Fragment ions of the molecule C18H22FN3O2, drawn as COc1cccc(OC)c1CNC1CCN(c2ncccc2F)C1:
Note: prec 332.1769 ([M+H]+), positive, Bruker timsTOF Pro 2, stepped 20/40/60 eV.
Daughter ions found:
77.0393 74
91.0546 486 C7H7+
93.0704 89 C7H9+
121.0645 73 C8H9O+
122.0825 28 C7H10N2+
123.0804 37 C8H11O+
125.0505 22 C6H6FN2+
137.1082 122
151.0759 999 C9H11O2+
332.1793 44 C18H23FN3O2+
